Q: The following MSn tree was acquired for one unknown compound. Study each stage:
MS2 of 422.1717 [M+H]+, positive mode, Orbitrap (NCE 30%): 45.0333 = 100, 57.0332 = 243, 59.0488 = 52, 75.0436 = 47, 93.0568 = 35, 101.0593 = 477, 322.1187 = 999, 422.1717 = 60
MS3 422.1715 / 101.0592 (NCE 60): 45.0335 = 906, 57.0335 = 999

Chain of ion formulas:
C23H24N3O5+, minus C18H15N3O3 gives C5H9O2+
Top-ranked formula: C23H23N3O5
Which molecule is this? GPR84 antagonist 8
Report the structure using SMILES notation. c1cccnc1COc1ccc2c(c1)CCn1c-2cc(OCC2COCCO2)nc1=O
